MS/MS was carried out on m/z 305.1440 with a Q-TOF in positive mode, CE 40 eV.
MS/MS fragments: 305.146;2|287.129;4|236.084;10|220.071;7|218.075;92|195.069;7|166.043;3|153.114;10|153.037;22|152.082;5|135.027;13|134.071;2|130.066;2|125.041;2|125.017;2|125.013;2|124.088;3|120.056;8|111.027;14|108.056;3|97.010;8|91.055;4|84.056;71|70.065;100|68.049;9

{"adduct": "[M+H]+", "neutral_mass": "304.1358", "fragments": "218.075 C11H12N3S+, 153.037 C8H9OS+, 111.027 C6H7S+, 84.056 C3H6N3+, 70.065 C4H8N+", "formula": "C15H20N4OS", "groups": "amide, secondary amine, pyrrolidine, thiophene, pyrazole", "smiles": "O=C(CCCc1cccs1)Nc1ccn(C2CCNC2)n1"}
